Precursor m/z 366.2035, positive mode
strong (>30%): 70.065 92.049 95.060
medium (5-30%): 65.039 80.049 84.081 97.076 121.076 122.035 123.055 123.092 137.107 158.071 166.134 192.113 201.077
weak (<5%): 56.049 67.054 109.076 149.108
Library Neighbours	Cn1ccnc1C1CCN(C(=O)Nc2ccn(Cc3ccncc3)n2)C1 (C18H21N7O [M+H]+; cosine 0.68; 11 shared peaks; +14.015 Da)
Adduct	[M+H]+
Neutral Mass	365.1964
Candidate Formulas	C19H23N7O (-0.5 ppm), C19H31N3S2 (+0.8 ppm), C21H26F3NO (-1.2 ppm), C24H25F2N (+2.0 ppm), C18H27N3O5 (+3.2 ppm); 20 CHNOPSFCl formulas within 5 ppm
Formula	C19H23N7O
Fragments	201.077 C10H9N4O+, 137.107 C8H13N2+, 95.060 C5H7N2+, 92.049 C6H6N+, 70.065 C4H8N+
Smiles	Cn1nccc1C1CCCN(C(=O)Nc2ccn(Cc3ccncc3)n2)C1
Instrument	Orbitrap ID-X
Collision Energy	NCE 60%
